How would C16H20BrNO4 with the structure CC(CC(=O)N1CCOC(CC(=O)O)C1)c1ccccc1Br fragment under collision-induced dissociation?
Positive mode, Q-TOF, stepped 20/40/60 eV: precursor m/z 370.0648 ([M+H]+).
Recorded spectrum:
Major [> 30 %] | 182.981 146.082 370.066 104.063 128.072
Moderate [5–30 %] | 168.966 86.061 103.055 224.992 196.997
Minor [≤ 5 %] | 85.029 100.077 110.061 77.040 78.048
Ion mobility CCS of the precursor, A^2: 171.2
